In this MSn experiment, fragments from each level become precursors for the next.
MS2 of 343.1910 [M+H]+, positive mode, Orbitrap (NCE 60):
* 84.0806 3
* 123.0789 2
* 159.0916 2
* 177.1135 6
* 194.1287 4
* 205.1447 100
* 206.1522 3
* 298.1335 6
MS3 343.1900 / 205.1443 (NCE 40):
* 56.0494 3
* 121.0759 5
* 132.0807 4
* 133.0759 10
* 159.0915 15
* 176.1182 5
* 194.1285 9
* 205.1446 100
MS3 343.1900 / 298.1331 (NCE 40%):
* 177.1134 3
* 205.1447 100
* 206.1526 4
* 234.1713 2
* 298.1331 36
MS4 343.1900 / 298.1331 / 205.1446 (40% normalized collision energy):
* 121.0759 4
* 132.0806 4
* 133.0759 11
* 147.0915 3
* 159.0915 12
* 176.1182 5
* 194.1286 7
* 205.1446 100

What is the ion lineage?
C14H27N6O2S+, minus C3H10N2O2S gives C11H17N4+
C14H27N6O2S+, minus C2H7N gives C12H20N5O2S+, minus CH3NO2S gives C11H17N4+
Molecular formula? C14H26N6O2S
What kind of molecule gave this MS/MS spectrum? Organic nitrogen compounds > Organonitrogen compounds > Amines
Give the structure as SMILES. Cc1cc(N2CCCCC2)nc(NCCNS(=O)(=O)N(C)C)n1
